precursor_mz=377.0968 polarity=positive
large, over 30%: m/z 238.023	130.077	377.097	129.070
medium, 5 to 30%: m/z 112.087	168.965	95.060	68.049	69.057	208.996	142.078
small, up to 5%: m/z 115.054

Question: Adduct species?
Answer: [M+H]+
Question: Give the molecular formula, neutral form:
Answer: C17H21BrN4O
Question: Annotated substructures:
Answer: amide, tertiary amine, benzene ring, pyrrolidine, pyrazole, aryl bromide
Question: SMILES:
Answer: Cc1n[nH]c(C)c1NC(=O)CN1CCCC1c1cccc(Br)c1
Question: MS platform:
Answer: Orbitrap ID-X
Question: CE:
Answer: NCE 20/30/60 merged
